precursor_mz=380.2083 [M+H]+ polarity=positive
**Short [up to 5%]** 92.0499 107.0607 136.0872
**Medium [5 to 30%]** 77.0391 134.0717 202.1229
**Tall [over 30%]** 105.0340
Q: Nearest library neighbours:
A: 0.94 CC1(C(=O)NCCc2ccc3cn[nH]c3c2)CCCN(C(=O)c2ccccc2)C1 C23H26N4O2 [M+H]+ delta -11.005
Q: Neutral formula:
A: C21H25N5O2
Q: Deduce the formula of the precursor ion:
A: C21H26N5O2+
Q: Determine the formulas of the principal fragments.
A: 202.1229 C13H16NO+, 134.0717 C7H8N3+, 105.0340 C7H5O+
Q: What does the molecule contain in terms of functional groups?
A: amide; benzene ring; piperidine; pyrimidine
Q: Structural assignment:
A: CC1(C(=O)N2CCc3nc(N)ncc3C2)CCCN(C(=O)c2ccccc2)C1
Q: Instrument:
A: Bruker timsTOF Pro 2
Q: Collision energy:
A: 40 eV
Q: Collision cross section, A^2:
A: 192.3
